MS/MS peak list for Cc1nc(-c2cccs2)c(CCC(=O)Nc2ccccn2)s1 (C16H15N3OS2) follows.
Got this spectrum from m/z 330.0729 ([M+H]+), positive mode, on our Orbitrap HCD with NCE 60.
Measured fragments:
{95.0603, 94} C5H7N2+
{96.0443, 12}
{109.0106, 5} C6H5S+
{131.0604, 2} C8H7N2+
{134.0186, 4}
{150.0373, 3}
{152.9828, 100}
{166.9986, 4}
{191.0640, 4}
{194.0094, 96} C9H8NS2+
{194.9935, 3}
{218.0096, 8} C11H8NS2+
{236.0203, 13} C11H10NOS2+
